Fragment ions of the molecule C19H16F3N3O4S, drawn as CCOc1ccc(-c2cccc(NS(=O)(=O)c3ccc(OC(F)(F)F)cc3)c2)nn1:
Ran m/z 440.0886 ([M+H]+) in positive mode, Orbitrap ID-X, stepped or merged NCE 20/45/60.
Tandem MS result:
130.0649/6.7; 131.0727/3.0; 160.0628/41.9; 186.0660/7.0 C10H8N3O+; 187.0739/100.0; 188.0943/3.8; 215.1055/65.9; 412.0574/9.8 C17H13F3N3O4S+; 440.0882/61.9 C19H17F3N3O4S+
